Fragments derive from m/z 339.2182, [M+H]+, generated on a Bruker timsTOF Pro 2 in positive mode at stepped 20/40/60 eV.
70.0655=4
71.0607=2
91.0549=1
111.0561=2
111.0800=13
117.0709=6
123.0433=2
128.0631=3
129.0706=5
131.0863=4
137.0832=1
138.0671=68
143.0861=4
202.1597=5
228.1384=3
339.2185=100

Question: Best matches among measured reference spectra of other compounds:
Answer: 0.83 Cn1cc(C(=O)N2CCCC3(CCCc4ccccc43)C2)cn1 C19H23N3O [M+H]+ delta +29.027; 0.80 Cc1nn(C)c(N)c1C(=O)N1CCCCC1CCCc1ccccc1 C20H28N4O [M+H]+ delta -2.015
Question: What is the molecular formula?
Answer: C20H26N4O
Question: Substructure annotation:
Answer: amide, benzene ring, pyrrolidine, pyrazole
Question: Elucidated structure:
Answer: Cc1nn(C)c(N)c1C(=O)N1CCCC1C1CCCc2ccccc21
